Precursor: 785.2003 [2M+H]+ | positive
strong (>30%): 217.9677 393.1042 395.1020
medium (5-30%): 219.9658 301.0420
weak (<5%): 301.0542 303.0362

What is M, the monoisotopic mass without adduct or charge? 392.0961. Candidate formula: C19H21ClN2O3S. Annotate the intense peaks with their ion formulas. 217.9677 C7H5ClNO3S+. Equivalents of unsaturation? 10. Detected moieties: amide; sulfonamide; benzene ring; piperidine; aryl chloride. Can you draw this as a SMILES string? Cc1ccccc1C1CCN(C(=O)c2ccc(S(N)(=O)=O)c(Cl)c2)CC1. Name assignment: 2-chloro-4-[4-(2-methylphenyl)piperidine-1-carbonyl]benzene-1-sulfonamide. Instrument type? Bruker timsTOF Pro 2. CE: 60 eV. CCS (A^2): 281.6.
